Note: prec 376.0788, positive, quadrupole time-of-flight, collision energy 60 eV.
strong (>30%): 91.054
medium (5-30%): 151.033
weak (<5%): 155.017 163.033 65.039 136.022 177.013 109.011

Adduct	[M+H]+
Neutral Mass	375.0711
Candidate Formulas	C17H17N3O3S2 (+1.0 ppm), C13H16F2N5O2PS (-4.0 ppm), C13H18F4NO3PS (+9.1 ppm); 143 CHNOPSFCl formulas within 10 ppm
Formula	C17H17N3O3S2
Fragments	163.033 C8H7N2S+; 155.017 C7H7O2S+; 151.033 C7H7N2S+; 91.054 C7H7+
Name	N-(1,3-benzothiazol-2-yl)-2-(N-methyl-4-methylbenzenesulfonamido)acetamide
Smiles	Cc1ccc(S(=O)(=O)N(C)CC(=O)Nc2nc3ccccc3s2)cc1
